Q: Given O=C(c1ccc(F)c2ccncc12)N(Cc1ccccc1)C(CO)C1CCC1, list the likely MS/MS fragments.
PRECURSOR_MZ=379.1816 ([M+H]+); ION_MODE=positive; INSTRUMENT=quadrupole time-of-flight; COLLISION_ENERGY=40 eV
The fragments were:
above 30% of base peak: 176.051 [C10H7FNO+]
5-30%: 91.054 [C7H7+] 174.036 [C10H5FNO+] 192.045 281.108 [C17H14FN2O+]
below 5%: 148.055 [C9H7FN+] 379.180 [C23H24FN2O2+]
